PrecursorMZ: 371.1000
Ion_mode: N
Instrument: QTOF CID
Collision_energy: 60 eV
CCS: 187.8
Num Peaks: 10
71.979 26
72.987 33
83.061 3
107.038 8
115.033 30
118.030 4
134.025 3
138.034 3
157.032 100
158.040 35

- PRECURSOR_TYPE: [M-H]-
- Monoisotopic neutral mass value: 372.1068
- Formula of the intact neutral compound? C15H18F2N4O3S
- Inferred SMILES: CCCn1c(O)nnc1SC(C)C(=O)Nc1ccc(OC(F)F)cc1
